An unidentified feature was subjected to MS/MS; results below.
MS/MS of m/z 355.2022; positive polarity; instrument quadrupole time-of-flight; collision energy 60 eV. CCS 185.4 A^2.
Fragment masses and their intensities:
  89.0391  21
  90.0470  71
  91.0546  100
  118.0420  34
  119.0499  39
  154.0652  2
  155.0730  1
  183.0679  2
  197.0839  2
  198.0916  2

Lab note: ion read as [M+H]+, so M = 355.2022 - 1.0073 = 354.1949 Da.
formula_candidates=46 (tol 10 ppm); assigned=C21H26N2O3; error=+1.6 ppm; rdbe=10
Formulas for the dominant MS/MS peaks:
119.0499 C8H7O+, loss of C13H20N2O2
118.0420 C8H6O+, loss of C13H21N2O2
91.0546 C7H7+, loss of C14H20N2O3; benzyl/tropylium
90.0470 C7H6+, loss of C14H21N2O3
89.0391 C7H5+, loss of C14H22N2O3
Here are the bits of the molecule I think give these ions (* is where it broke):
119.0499 *Cc1cccc(C(*)=O)c1
118.0420 *Cc1cccc(C(*)=O)c1
91.0546 *Cc1cccc(*)c1
90.0470 *Cc1cccc(*)c1
Pretty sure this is COCC1CCN(C(=O)c2cccc(COc3ccc(C)nc3)c2)CC1 - formula checks out as C21H26N2O3.
